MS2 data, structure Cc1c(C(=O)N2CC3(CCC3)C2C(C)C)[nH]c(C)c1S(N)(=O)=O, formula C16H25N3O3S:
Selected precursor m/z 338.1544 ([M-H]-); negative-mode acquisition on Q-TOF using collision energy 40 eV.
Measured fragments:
77.965|55
94.065|43
137.072|6
149.071|3
172.031|3
173.039|4
191.120|5
199.018|5
200.026|3
228.045|2
231.150|100
258.173|6
259.181|55
310.122|23
338.155|20
